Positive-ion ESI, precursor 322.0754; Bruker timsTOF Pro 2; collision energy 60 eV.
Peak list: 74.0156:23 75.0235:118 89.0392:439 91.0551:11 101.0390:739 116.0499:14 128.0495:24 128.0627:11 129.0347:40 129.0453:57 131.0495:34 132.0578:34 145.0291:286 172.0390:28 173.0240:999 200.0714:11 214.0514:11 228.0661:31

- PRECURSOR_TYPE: [M+H]+
- Composition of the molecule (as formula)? C15H15NO5S
- Tentative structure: CC1(NC(=O)c2cc3ccccc3oc2=O)CCS(=O)(=O)C1
